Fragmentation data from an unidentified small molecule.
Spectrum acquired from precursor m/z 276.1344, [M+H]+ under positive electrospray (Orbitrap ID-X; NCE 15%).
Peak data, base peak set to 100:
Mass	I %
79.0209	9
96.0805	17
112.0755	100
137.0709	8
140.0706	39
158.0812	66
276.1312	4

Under [M+H]+, neutral M equals 276.1344 - 1.0073 = 275.1271 Da.
9 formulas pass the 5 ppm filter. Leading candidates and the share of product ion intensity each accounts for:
C14H17N3O3 +0.5 ppm, 96%
C9H18ClN7O +3.6 ppm, 52%
C11H18FN3O4 -3.7 ppm, 96%
C8H18N7O2P +4.2 ppm, 69%
Result: C14H17N3O3 (+0.5 ppm, RDBE 8). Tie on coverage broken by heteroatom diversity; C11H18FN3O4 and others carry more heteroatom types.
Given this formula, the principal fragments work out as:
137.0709 C7H9N2O+, loss of C7H9NO2
112.0755 C6H10NO+, loss of C8H8N2O2
96.0805 C6H10N+, loss of C8H8N2O3
Give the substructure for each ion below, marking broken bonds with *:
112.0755 *C1(C(=O)NC)CCC1
Identified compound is 1-[3-(2,5-dimethylfuran-3-yl)-1,2,4-oxadiazol-5-yl]-N-methylcyclobutane-1-carboxamide; C14H17N3O3; CNC(=O)C1(c2nc(-c3cc(C)oc3C)no2)CCC1
